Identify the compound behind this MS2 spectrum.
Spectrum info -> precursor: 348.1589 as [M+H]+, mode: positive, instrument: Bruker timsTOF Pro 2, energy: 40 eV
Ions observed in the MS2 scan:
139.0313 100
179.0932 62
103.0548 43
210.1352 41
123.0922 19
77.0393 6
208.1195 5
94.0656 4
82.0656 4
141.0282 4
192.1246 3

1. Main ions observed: 179.0932 C8H11N4O+; 139.0313 C8H8Cl+; 103.0548 C8H7+
2. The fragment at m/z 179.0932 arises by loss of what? C9H12ClN
3. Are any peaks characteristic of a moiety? 77.0393 = phenyl
4. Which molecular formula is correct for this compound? C17H22ClN5O
5. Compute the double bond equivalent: 9
6. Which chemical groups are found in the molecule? amide; tertiary amine; benzene ring; piperidine; aryl chloride
7. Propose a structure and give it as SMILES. CNC(=O)c1nc(C2CCN(C(C)c3ccccc3Cl)CC2)n[nH]1
8. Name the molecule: 3-{1-[1-(2-chlorophenyl)ethyl]piperidin-4-yl}-N-methyl-1H-1,2,4-triazole-5-carboxamide
